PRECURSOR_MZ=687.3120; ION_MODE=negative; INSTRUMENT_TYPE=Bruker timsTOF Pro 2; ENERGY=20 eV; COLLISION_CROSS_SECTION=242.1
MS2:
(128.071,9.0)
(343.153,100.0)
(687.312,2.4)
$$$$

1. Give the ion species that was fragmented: [2M-H]-
2. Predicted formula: C16H20N6O3
3. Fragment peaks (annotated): 343.153 C16H19N6O3-, 128.071 C6H10NO2-
4. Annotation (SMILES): Cc1cc(C)nc(-n2nccc2NC(=O)N2CCC(C)(C(=O)O)C2)n1
5. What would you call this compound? 1-{[1-(4,6-dimethylpyrimidin-2-yl)-1H-pyrazol-5-yl]carbamoyl}-3-methylpyrrolidine-3-carboxylic acid
